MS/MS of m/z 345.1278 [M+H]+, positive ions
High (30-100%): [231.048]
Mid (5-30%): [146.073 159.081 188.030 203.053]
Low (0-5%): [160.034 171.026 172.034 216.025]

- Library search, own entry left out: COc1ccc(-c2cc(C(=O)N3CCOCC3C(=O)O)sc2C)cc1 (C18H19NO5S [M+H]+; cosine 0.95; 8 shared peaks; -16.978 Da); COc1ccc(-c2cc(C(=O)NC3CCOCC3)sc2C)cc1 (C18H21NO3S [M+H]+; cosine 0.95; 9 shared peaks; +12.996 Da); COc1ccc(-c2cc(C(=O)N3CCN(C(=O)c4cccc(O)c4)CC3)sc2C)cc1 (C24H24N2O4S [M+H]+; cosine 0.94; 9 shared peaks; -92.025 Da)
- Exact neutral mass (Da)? 344.1195
- Formula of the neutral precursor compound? C18H20N2O3S
- What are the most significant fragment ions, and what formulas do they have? 231.048 C13H11O2S+, 216.025 C12H8O2S+, 203.053 C12H11OS+, 188.030 C11H8OS+
- Give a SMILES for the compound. CNC(=O)C1CN(C(=O)c2cc(-c3ccc(OC)cc3)c(C)s2)C1
- Instrument: Bruker timsTOF Pro 2
- Energy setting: 40 eV
- Collision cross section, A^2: 264.7
